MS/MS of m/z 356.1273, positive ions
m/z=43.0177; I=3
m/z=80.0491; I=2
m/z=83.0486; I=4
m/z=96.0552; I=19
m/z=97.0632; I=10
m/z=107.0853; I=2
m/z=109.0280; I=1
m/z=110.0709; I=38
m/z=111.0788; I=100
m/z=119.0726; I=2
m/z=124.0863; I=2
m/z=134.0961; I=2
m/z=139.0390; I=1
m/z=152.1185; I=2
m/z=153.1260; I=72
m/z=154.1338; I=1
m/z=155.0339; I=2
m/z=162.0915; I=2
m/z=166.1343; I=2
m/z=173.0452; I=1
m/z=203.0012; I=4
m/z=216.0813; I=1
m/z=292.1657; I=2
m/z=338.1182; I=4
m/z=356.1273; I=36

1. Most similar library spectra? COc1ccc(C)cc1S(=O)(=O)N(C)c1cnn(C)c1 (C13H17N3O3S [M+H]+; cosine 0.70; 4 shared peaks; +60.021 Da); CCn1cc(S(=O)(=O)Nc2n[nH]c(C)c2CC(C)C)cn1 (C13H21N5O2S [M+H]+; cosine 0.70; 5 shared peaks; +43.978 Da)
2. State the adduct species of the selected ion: [M+H]+
3. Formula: C15H21N3O5S
4. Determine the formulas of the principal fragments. 338.1182 C15H20N3O4S+, 203.0012 C7H7O5S+, 153.1260 C8H15N3+, 111.0788 C5H9N3+, 110.0709 C5H8N3+, 83.0486 C5H7O+, 43.0177 C2H3O+
5. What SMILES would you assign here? CCCC(C)c1cc(NS(=O)(=O)c2cc(C(=O)OC)oc2C)n[nH]1
6. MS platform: Orbitrap ID-X
7. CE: merged NCE 20/30/60
